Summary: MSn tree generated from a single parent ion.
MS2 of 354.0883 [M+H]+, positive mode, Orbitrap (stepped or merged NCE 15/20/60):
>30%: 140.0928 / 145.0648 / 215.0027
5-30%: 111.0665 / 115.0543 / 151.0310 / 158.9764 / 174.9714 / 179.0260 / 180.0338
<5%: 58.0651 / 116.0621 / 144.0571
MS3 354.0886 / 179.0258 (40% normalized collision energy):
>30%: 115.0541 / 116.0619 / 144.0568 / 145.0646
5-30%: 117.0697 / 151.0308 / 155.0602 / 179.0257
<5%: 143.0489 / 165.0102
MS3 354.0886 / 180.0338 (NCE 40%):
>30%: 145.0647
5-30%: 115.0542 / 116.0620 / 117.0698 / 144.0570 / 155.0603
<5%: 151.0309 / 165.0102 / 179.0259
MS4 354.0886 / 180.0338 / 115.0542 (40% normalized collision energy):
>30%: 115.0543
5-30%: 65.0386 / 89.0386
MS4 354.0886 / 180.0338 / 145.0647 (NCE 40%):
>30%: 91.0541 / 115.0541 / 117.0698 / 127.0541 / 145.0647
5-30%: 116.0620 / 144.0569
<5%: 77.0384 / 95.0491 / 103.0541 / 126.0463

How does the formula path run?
C15H18Cl2N5O+, minus C5H10ClN5 gives C10H8ClO+
Best-fit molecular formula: C15H17Cl2N5O. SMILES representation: N(Cc1nnnn1C1CC1)C1CCCOc2c1ccc(Cl)c2Cl.
